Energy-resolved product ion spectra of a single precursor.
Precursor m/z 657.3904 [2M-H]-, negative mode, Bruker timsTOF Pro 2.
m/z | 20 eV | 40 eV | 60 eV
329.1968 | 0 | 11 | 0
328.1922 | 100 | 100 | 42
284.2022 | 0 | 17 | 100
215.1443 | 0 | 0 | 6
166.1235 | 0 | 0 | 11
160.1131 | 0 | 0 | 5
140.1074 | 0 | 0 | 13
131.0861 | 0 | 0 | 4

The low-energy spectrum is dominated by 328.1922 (C20H26NO3-), the high-energy spectrum by 284.2022 (C19H26NO-).
{"formula": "C20H27NO3", "smiles": "CC1CCCC(C(=O)N2CCC(c3ccccc3C(=O)O)CC2)C1"}
